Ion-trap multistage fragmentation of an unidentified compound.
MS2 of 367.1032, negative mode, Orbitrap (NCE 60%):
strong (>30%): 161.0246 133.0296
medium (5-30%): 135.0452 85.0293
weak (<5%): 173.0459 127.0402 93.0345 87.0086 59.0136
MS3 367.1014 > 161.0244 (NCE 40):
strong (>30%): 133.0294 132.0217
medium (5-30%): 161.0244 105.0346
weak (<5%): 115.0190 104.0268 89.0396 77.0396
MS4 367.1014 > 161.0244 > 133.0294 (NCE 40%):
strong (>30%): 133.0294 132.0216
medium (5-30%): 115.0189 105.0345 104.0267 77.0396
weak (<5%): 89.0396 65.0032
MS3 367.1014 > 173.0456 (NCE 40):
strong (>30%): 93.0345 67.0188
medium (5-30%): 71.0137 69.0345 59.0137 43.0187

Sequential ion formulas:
C17H19O9- -(C8H14O6)-> C9H5O3- -(CO)-> C8H5O2-
C17H19O9- -(C10H10O4)-> C7H9O5-
- Adduct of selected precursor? [M-H]-
- Which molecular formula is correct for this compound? C17H20O9
- Can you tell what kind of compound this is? Alcohols and polyols
- Where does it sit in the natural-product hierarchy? Shikimates and Phenylpropanoids > Phenylpropanoids (C6-C3)
- Candidate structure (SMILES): COC(=O)C1(O)CC(O)C(O)C(OC(=O)C=Cc2ccc(O)c(O)c2)C1
